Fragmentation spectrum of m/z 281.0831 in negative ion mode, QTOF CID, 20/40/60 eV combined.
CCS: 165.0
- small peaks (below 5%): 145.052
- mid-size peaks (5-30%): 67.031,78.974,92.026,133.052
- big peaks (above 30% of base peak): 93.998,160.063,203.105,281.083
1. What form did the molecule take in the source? [M-H]-
2. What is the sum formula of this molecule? C10H14N6O2S
3. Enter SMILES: CS(=O)(=O)NCCNc1cncc(-n2cccn2)n1
4. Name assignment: N-(2-{[6-(1H-pyrazol-1-yl)pyrazin-2-yl]amino}ethyl)methanesulfonamide
